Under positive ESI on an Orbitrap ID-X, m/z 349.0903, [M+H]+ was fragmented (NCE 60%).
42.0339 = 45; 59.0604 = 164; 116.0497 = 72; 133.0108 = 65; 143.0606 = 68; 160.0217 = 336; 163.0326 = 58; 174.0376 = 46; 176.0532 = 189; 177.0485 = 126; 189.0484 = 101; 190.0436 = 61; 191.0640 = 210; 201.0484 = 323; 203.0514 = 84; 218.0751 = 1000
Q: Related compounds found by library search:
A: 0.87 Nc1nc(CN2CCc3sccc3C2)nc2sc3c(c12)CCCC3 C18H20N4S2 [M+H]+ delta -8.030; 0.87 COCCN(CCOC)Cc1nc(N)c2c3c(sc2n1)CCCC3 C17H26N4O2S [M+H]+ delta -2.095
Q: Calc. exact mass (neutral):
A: 348.0827
Q: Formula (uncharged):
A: C14H16N6OS2
Q: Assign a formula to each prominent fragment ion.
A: 218.0751 C11H12N3S+; 201.0484 C11H9N2S+; 191.0640 C10H11N2S+
Q: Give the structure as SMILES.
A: C[S+]([O-])c1nncn1Cc1nc(N)c2c3c(sc2n1)CCCC3
